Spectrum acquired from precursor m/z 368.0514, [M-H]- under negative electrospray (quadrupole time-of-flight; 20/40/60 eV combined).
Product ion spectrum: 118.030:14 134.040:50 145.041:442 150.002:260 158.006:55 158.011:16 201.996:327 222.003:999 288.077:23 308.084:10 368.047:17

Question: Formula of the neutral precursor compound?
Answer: C18H12FN3O3S
Question: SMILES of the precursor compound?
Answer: O=C1CC(Sc2nnc(-c3ccccc3)o2)C(=O)N1c1ccccc1F
